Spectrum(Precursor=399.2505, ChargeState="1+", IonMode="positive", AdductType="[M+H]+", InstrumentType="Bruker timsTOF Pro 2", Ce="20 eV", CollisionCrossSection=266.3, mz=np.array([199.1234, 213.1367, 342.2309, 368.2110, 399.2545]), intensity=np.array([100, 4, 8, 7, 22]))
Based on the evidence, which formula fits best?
C21H30N6O2
Proposed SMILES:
CNC(=O)NC1CCN(CC(=O)NCc2c(C)nn(Cc3ccccc3)c2C)C1
